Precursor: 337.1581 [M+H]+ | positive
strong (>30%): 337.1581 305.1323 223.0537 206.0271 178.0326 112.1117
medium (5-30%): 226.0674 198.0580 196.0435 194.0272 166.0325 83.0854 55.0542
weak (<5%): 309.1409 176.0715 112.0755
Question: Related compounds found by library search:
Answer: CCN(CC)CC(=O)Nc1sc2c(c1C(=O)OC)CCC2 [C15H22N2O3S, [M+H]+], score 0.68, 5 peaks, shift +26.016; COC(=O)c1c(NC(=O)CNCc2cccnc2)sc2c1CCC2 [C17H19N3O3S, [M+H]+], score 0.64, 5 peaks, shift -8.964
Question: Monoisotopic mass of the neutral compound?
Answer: 336.1508
Question: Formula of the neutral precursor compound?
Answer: C17H24N2O3S
Question: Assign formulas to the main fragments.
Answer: 305.1323 C16H21N2O2S+, 223.0537 C10H11N2O2S+, 206.0271 C10H8NO2S+, 178.0326 C9H8NOS+, 166.0325 C8H8NOS+, 112.1117 C7H14N+, 83.0854 C6H11+, 55.0542 C4H7+
Question: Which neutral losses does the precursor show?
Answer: CH4O (methanol) to 305.1323
Question: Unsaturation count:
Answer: 7
Question: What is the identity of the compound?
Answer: methyl 2-{[(cyclohexylamino)acetyl]amino}-5,6-dihydro-4H-cyclopenta[b]thiophene-3-carboxylate
Question: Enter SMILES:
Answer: COC(=O)c1c(NC(=O)CNC2CCCCC2)sc2c1CCC2
Question: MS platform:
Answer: Orbitrap ID-X
Question: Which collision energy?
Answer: merged NCE 20/30/60
